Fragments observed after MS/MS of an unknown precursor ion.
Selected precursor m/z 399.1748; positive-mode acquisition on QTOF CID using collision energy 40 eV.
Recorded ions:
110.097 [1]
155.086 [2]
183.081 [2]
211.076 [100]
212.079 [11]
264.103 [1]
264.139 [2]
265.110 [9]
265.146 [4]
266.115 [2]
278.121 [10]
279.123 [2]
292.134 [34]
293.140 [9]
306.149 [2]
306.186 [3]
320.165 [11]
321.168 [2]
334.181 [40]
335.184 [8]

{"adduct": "[M+H]+", "neutral_mass": "398.1664", "precursor_ion": "C22H27N2O3S+", "fragments": "334.181 C22H24NO2+, 320.165 C21H22NO2+, 292.134 C19H18NO2+, 265.110 C17H15NO2+, 211.076 C14H11O2+", "formula": "C22H26N2O3S", "rdbe": "11", "groups": "amide, benzene ring, pyrrolidine", "smiles": "Cc1cc(Oc2ccccc2)ccc1C(=O)N1CCCC12CCCS(=N)(=O)C2"}
